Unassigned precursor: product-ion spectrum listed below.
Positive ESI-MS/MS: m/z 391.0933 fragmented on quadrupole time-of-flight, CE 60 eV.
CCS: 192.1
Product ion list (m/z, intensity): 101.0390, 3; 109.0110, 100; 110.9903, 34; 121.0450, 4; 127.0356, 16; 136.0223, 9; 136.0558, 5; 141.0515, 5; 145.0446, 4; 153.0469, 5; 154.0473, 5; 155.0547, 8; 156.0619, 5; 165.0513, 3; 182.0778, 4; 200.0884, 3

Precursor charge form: [M+H]+
Mass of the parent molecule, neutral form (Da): 390.0850
Label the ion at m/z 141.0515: C8H7F2+
Which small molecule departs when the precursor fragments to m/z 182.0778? C9H7NO3S
Neutral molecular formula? C19H16F2N2O3S
Output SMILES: O=C(Cc1coc(-c2cccs2)n1)N1CCOC(c2ccc(F)cc2F)C1
